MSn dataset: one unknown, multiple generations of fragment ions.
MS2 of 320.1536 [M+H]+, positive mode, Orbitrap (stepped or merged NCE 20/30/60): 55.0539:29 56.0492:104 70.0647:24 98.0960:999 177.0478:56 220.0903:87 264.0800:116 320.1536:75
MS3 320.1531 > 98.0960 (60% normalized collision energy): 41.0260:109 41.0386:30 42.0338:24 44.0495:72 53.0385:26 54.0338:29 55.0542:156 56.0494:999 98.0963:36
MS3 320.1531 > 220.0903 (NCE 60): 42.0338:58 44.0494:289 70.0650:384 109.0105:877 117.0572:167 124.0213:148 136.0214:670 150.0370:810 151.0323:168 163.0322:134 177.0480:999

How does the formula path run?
C15H22N5OS+ -(C9H10N4OS)-> C6H12N+
Question: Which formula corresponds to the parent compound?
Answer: C15H21N5OS
Question: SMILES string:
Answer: COc1ccc(-c2nnc(SCCN3CCCC3)n2N)cc1
